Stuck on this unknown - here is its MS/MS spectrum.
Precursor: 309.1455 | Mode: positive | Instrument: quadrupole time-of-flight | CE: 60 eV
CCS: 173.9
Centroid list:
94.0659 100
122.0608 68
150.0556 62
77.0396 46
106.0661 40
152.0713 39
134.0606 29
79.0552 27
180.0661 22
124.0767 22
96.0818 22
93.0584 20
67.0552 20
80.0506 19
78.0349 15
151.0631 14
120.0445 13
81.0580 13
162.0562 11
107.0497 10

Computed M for [M+H]+: 309.1455 - 1.0073 = 308.1382
Within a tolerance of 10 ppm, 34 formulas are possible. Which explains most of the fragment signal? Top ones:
C16H16N6O -1.1 ppm, 96%
C8H18ClFN10 -2.0 ppm, 96%
C15H20N2O5 +3.3 ppm, 100%
C13H17FN6O2 -4.8 ppm, 100%
C14H21N4O2P -6.5 ppm, 100%
Tie-break: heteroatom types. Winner C15H20N2O5 (+3.3 ppm, RDBE 7); runner-up C13H17FN6O2 needs more element kinds.
Given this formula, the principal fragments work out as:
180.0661 C9H10NO3+, loss of C6H11NO2
152.0713 C8H10NO2+, loss of C7H11NO3
150.0556 C8H8NO2+, loss of C7H13NO3
134.0606 C8H8NO+, loss of C7H13NO4
122.0608 C7H8NO+, loss of C8H13NO4
106.0661 C7H8N+, loss of C8H13NO5
94.0659 C6H8N+, loss of C9H13NO5
79.0552 C6H7+, loss of C9H14N2O5
77.0396 C6H5+, loss of C9H16N2O5
For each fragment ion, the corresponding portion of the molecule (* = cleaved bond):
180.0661 *C(=O)c1coc(C2CCOCC2)n1
152.0713 *c1coc(C2CCOCC2)n1
150.0556 *c1coc(C2CCOCC2)n1
So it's C1(NC(=O)c2coc(C3CCOCC3)n2)C(=O)OCC1(C)C, which fits C15H20N2O5.
